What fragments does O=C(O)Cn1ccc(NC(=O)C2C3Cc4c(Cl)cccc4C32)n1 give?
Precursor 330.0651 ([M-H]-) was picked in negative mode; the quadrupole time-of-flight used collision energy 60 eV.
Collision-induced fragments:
intense: [127.0547 [C10H7-], 81.0325, 161.0164 [C10H6Cl-], 206.0383 [C11H9ClNO-]]
moderate: [189.0099 [C11H6ClO-]]
faint: [169.0400]
CCS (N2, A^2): 176.2
